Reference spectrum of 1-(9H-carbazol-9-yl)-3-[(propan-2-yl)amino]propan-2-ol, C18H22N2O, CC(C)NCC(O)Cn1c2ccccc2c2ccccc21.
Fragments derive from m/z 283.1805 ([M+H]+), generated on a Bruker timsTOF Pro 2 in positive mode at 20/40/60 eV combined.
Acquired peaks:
big peaks [over 30%]	180.082, 283.181
mid-size peaks [5 to 30%]	152.063, 206.097, 204.081, 167.074
small peaks [up to 5%]	116.108, 151.055, 205.088, 224.107, 191.073, 241.135, 222.126, 179.075
